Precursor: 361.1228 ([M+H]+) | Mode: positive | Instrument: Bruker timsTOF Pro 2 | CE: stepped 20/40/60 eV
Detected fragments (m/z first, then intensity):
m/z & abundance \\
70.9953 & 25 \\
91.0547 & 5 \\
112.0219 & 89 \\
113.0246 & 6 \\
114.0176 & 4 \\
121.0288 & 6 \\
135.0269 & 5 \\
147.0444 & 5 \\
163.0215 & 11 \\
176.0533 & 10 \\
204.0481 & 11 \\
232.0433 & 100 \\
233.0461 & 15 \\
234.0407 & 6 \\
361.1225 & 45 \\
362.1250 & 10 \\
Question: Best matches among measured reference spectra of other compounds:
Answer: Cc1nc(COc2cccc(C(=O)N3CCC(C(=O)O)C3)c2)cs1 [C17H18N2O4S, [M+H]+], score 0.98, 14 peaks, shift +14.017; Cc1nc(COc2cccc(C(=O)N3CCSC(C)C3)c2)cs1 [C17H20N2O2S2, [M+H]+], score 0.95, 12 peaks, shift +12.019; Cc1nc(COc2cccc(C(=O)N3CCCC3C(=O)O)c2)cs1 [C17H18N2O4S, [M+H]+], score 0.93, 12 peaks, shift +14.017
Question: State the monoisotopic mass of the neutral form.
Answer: 360.1144
Question: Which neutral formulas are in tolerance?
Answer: C18H20N2O4S (+3.2 ppm), C8H22Cl2N10S (+7.9 ppm), C23H20O2S (-8.0 ppm); 107 CHNOPSFCl formulas within 10 ppm
Question: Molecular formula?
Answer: C18H20N2O4S
Question: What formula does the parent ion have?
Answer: C18H21N2O4S+
Question: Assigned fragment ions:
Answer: 232.0433 C12H10NO2S+, 204.0481 C11H10NOS+, 176.0533 C10H10NS+, 147.0444 C9H7O2+, 121.0288 C7H5O2+, 114.0176 C4H4NO3+, 112.0219 C5H6NS+, 91.0547 C7H7+
Question: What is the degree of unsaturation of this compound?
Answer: 10
Question: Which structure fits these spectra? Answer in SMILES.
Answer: Cc1nc(COc2cccc(C(=O)N3CCCC(C(=O)O)C3)c2)cs1
